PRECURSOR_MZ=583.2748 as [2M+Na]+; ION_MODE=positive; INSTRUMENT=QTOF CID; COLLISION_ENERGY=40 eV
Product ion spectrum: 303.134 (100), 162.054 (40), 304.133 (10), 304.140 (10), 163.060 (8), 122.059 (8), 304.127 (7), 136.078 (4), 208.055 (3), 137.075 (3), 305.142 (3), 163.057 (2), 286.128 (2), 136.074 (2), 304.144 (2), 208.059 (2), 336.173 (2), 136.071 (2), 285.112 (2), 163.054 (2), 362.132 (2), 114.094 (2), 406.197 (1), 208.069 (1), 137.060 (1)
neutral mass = 280.1423
formula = C14H20N2O4
fragments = 162.054 C7H9NNaO2+, 122.059 C7H8NO+
smiles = Cc1ccc(C(=O)N(CC(=O)O)C2CCOCC2)n1C
